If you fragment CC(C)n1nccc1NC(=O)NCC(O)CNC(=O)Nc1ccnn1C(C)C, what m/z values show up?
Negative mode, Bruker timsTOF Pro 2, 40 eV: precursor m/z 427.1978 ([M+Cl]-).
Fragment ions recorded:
MZ = np.array([82.042,115.052,124.088,124.092,240.145])
h = np.array([6,100,16,3,11])
label = ["C3H4N3-","C4H7N2O2-","C6H10N3-","","C10H18N5O2-"]
Collision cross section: 202.5
